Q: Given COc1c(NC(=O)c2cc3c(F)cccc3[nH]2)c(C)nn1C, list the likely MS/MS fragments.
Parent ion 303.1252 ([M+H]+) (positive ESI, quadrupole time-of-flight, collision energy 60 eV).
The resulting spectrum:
69.0449 7
70.0530 2
72.0444 4
82.0290 2
97.0638 6
107.0294 100
109.0434 8
125.0357 2
127.0742 5
133.0330 2
134.0405 49
136.0542 4
152.0464 2
153.0538 12
162.0357 27
168.0768 2
Ion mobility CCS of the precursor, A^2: 175.0
